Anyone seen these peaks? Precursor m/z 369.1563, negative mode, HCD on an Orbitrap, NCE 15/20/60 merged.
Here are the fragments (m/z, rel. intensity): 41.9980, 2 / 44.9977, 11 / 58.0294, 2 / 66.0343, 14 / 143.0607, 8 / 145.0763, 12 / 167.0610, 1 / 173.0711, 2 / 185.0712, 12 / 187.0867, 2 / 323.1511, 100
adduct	[M+HCOO]-
neutral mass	324.1586
precursor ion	C19H21N4O4-
neutral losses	CH2O2 (formic acid from the adduct) to 323.1511
formula	C18H20N4O2
smiles	CC(=O)Nc1cccc2c1ccn2CC(=O)NCCn1cccc1
name	2-[4-(acetylamino)-1H-indol-1-yl]-N-[2-(1H-pyrrol-1-yl)ethyl]acetamide
